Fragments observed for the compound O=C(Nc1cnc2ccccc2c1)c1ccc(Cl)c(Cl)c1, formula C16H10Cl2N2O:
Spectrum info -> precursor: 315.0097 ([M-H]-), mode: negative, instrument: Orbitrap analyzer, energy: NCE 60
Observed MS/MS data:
m/z 41.9981;1000 <CNO->, 169.0401;800 <C10H5N2O->, 144.9610;655 <C6H3Cl2->, 141.0450;251 <C9H5N2->, 143.0607;120 <C9H7N2->, 315.0086;64 <C16H9Cl2N2O->
